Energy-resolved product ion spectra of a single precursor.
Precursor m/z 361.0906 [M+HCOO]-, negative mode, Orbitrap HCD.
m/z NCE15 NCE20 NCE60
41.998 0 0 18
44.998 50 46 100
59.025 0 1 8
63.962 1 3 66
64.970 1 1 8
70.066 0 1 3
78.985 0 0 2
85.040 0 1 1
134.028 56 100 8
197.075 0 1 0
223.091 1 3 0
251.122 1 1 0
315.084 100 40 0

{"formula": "C13H20N2O3S2", "smiles": "Cc1ccc(CC(C)NC(=O)N2CCS(=O)(=O)CC2)s1", "name": "N-[1-(5-methylthiophen-2-yl)propan-2-yl]-1,1-dioxo-1lambda6-thiomorpholine-4-carboxamide"}
